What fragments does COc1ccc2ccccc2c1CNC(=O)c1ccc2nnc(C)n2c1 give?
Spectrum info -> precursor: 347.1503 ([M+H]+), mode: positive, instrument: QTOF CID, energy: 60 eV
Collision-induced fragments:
         ProductMz relative abundance
           93.0455                  4
           95.0609                  4
          115.0547                 38
          119.0251                  2
          122.0716                  3
          127.0546                  4
          128.0623                  6
          132.0563                  4
          133.0641                 18
          141.0707                100
          143.0828                  3
          145.0659                  2
          159.0672                  2
          171.0815                  3
          172.0774                  5
